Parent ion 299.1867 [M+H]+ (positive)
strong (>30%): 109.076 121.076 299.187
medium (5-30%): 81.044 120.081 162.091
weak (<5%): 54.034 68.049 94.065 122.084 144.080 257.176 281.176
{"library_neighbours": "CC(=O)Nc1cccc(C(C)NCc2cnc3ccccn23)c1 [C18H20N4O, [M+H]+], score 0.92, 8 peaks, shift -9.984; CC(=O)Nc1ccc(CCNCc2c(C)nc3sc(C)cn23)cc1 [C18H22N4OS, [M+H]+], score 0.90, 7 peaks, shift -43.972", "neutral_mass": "298.1794", "formula": "C17H22N4O", "precursor_ion": "C17H23N4O+", "fragments": "162.091 C10H12NO+, 121.076 C7H9N2+, 120.081 C8H10N+, 109.076 C6H9N2+, 81.044 C4H5N2+", "groups": "amide; secondary amine; benzene ring; imidazole", "smiles": "CC(=O)Nc1cccc(C(C)NCc2cnc3n2CCC3)c1", "instrument": "Orbitrap ID-X", "collision_energy": "stepped or merged NCE 20/30/60"}
